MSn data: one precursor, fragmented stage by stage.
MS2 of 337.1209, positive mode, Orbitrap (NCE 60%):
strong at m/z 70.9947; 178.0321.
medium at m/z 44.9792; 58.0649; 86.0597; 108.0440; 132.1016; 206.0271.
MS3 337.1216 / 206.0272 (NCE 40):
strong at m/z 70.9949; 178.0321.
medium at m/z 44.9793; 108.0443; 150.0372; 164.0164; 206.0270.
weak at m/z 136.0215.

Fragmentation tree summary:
C16H21N2O4S+, minus C6H13NO2 gives C10H8NO2S+
- The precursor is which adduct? [M+H]+
- Which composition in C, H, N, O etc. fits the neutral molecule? C16H20N2O4S
- What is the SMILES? Cc1ccc(-c2nc(CC(=O)N3CCOCC3CCO)cs2)o1
